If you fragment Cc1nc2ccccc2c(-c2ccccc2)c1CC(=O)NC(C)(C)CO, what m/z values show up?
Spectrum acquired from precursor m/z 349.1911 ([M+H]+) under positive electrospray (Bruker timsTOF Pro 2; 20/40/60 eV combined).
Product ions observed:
[349.1929]=100.0 (C22H25N2O2+);
[232.1126]=64.0 (C17H14N+);
[277.1344]=19.0 (C18H17N2O+);
[217.0896]=17.5 (C16H11N+);
[260.1082]=14.8 (C18H14NO+);
[231.1049]=8.0 (C17H13N+);
[230.0974]=6.9 (C17H12N+);
[278.1319]=4.0;
[115.0550]=2.3
CCS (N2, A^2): 186.7
